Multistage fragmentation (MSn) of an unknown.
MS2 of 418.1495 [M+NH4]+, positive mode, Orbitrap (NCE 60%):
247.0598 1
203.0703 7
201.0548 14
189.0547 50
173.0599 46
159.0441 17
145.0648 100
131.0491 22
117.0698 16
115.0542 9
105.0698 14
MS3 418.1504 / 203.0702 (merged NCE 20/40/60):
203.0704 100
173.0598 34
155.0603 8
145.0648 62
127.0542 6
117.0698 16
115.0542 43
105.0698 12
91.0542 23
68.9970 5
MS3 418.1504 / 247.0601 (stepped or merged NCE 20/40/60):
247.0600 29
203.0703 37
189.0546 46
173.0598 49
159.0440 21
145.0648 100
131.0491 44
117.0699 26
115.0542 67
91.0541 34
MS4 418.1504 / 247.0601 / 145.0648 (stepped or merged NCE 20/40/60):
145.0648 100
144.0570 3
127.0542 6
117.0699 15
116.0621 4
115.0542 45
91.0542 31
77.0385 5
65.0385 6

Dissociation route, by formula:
C21H24NO8+, minus C9H13NO5 gives C12H11O3+
C21H24NO8+, minus C8H13NO3 gives C13H11O5+, minus C3H2O4 gives C10H9O+
{"formula": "C21H20O8", "class": "Lignans, neolignans and related compounds > Lignan lactones", "np_class": "Shikimates and Phenylpropanoids / Lignans", "smiles": "COc1cc(C2c3cc4c(c(O)c3CC3COC(=O)C32)OCO4)cc(OC)c1O", "name": "4-hydroxy-9-(4-hydroxy-3,5-dimethoxy-phenyl)-5a,6,8a,9-tetrahydro-5H-isobenzofuro[6,5-f][1,3]benzodioxol-8-one", "main_genus": "Podophyllum"}
